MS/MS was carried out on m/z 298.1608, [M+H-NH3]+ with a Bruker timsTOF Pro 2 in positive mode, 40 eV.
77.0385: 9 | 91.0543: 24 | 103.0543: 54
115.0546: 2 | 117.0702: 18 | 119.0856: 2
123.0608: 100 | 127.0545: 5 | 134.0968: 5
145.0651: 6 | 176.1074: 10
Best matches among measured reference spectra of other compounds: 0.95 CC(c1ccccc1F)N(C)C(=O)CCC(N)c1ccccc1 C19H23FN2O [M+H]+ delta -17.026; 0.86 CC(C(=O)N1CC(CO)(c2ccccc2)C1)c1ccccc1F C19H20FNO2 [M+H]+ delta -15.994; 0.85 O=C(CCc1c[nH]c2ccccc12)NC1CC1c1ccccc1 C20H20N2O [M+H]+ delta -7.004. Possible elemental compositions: C19H23FN2O (+2.0 ppm), C11H27FN4O3S (+4.1 ppm), C12H28FN2O4P (+9.5 ppm); 23 CHNOPSFCl formulas within 10 ppm. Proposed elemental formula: C19H23FN2O. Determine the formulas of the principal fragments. 123.0608 C8H8F+; 103.0543 C8H7+; 91.0543 C7H7+. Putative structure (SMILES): CC(c1ccc(F)cc1)N(C)C(=O)CCC(N)c1ccccc1.
